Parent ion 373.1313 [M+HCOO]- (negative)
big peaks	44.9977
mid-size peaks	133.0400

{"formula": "C17H17FN4O2", "smiles": "O=C(NCCn1cc(-c2ccco2)cn1)NCc1ccc(F)cc1", "instrument": "Orbitrap ID-X", "collision_energy": "NCE 60"}
